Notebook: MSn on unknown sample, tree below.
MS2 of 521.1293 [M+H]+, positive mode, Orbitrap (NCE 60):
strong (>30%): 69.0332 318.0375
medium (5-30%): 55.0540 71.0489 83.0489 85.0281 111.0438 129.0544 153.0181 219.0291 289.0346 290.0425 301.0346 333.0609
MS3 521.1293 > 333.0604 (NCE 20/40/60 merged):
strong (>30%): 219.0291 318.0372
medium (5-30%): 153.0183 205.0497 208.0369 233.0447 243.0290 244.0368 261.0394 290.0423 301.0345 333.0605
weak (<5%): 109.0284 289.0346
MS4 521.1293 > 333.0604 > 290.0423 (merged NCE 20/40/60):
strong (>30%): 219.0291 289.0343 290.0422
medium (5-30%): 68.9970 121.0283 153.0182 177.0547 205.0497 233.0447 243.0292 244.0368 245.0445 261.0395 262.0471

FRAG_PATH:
C24H25O13+ -(C8H12O5)-> C16H13O8+ -(C2H3O)-> C14H10O7+
Determine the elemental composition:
C24H24O13
Into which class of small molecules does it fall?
Flavonoid glycosides
Deduced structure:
O(c1c(-c2cc(O)c(OC)c(O)c2)oc2cc(O)cc(O)c2c1=O)C1OC(C)C(OC(C)=O)C(O)C1O
